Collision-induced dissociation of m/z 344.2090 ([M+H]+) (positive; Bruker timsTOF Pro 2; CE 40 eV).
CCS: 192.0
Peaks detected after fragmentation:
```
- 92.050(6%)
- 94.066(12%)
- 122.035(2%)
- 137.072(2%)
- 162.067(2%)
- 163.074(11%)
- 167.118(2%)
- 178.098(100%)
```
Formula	C18H25N5O2
Smiles	COCCN(Cc1cccnc1)C(=O)Nc1cnc(C(C)(C)C)nc1
